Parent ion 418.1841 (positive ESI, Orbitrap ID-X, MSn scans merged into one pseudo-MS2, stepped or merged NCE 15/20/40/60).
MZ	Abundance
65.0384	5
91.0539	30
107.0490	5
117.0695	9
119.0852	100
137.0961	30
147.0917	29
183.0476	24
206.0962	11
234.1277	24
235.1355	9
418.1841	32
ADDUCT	[M+H-H2O]+
NEUTRAL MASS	435.1868
CANDIDATE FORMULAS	C19H35ClN3O2PS (-0.5 ppm), C26H29NO3S (+1.3 ppm), C21H24F3N5O2 (-1.9 ppm), C27H22FN5 (+3.4 ppm), C18H33F4NO2S2 (-3.4 ppm); 73 CHNOPSFCl formulas within 5 ppm
FORMULA	C26H29NO3S
FRAGMENTS	183.0476 C9H11O2S+, 119.0852 C9H11+, 91.0539 C7H7+
SMILES	Cc1cc(C)c(S(=O)(=O)N2CCCC2C(O)(c2ccccc2)c2ccccc2)c(C)c1
